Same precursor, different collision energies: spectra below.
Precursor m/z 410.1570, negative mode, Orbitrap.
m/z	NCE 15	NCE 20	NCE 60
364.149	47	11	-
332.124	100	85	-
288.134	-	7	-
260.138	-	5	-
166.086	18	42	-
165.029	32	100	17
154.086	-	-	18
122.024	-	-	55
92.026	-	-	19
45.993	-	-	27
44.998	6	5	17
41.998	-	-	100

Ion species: [M+HCOO]-
Fragment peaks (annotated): 154.086 C8H12NO2-; 122.024 C6H4NO2-; 45.993 NO2-; 44.998 CHO2-; 41.998 CNO-
What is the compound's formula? C17H23N3O6
What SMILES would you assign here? COC(=O)C(CC(C)C)NC(=O)CCNC(=O)c1ccc([N+](=O)[O-])cc1
